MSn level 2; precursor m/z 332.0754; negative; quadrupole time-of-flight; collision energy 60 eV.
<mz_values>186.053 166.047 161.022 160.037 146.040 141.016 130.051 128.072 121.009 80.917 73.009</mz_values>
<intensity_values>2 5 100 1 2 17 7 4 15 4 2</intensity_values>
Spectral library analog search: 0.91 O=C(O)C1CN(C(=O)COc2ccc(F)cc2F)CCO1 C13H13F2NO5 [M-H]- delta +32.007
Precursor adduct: [M-H]-
What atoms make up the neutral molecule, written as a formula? C14H14F3NO5
MS2 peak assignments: 166.047 C9H6F2N-; 161.022 C7H4F3O-; 141.016 C7H3F2O-; 130.051 C5H8NO3-; 121.009 C7H2FO-
Moieties: carboxylic acid; amide; benzene ring; morpholine; trifluoromethyl
SMILES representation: O=C(O)C1CN(C(=O)COc2ccc(C(F)(F)F)cc2)CCO1
